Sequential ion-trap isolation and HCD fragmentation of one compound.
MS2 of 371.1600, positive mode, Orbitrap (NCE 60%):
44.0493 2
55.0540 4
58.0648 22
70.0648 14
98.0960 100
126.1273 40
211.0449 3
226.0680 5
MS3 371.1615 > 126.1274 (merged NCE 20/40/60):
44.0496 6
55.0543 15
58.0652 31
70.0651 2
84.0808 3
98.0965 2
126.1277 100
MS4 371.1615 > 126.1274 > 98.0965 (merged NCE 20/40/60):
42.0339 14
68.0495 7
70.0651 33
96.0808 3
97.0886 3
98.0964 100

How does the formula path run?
C21H27N2S2+ -(C13H11NS2)-> C8H16N+ -(C2H4)-> C6H12N+
adduct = [M+H]+
formula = C21H26N2S2
smiles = CSc1ccc2c(c1)N(CCC1CCCCN1C)c1ccccc1S2
